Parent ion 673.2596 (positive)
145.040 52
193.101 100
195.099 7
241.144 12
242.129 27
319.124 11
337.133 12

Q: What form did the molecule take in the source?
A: [2M+H]+
Q: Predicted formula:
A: C15H20N4O3S
Q: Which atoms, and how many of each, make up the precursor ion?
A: C30H41N8O6S2+
Q: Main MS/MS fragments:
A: 337.133 C15H21N4O3S+; 242.129 C14H16N3O+; 145.040 C8H5N2O+
Q: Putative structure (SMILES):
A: CS(=O)(=O)NCC1CCCCN1C(=O)c1n[nH]c2ccccc12
Q: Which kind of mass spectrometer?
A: Bruker timsTOF Pro 2
Q: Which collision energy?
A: 60 eV
Q: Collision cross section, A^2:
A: 237.3
